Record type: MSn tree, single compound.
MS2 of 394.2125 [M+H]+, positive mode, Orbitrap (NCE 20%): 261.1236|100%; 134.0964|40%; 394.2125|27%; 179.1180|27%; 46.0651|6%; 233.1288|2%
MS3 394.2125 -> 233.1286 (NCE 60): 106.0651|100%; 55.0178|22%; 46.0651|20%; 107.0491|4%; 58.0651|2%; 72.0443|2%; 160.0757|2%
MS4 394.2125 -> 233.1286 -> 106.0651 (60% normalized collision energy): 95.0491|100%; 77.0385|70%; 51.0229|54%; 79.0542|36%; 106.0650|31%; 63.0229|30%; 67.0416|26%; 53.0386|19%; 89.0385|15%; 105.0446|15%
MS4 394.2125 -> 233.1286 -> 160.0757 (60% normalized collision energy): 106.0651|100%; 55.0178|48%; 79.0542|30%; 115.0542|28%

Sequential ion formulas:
C23H28N3O3+ -(C10H11NO)-> C13H17N2O2+ -(C6H9NO2)-> C7H8N+
C23H28N3O3+ -(C10H11NO)-> C13H17N2O2+ -(C3H7NO)-> C10H10NO+
Molecular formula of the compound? C23H27N3O3. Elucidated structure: c1cc(CC(=O)N(C)C)ccc1NC(=O)C1CC(=O)N(c2ccccc2CC)C1. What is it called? N-{4-[(dimethylcarbamoyl)methyl]phenyl}-1-(2-ethylphenyl)-5-oxopyrrolidine-3-carboxamide.
